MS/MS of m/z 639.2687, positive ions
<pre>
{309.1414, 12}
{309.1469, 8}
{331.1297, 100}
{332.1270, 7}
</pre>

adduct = [2M+Na]+
neutral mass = 308.1386
formula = C16H16N6O
instrument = Bruker timsTOF Pro 2
collision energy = 20 eV
ccs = 236.6
